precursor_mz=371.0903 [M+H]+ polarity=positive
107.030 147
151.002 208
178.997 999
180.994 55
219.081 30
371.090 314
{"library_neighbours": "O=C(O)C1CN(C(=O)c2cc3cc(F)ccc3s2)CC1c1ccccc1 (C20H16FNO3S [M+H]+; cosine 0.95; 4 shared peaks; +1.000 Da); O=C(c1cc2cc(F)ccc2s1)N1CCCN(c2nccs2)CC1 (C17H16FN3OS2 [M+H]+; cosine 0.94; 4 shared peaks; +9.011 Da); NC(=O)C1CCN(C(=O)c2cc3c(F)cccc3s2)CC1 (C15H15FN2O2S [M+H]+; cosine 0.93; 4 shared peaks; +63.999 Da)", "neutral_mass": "370.0821", "formula": "C16H19FN2O3S2", "precursor_ion": "C16H20FN2O3S2+", "fragments": "178.997 C9H4FOS+; 151.002 C8H4FS+", "groups": "amide; sulfonamide; benzene ring; piperidine; thiophene; aryl fluoride", "smiles": "CS(=O)(=O)NCC1CCCN(C(=O)c2cc3cc(F)ccc3s2)C1", "instrument": "Bruker timsTOF Pro 2", "collision_energy": "20/40/60 eV combined", "ccs": "182.6"}
